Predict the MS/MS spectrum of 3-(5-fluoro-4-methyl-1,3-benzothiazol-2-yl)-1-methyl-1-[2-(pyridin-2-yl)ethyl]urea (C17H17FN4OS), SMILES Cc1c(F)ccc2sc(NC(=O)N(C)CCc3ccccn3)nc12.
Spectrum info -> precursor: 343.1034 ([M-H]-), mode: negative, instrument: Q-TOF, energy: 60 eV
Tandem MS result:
Dominant (30-100%): 181.0240 | Intermediate (5-30%): 181.0307 | Minor (0-5%): 92.0498,154.0131
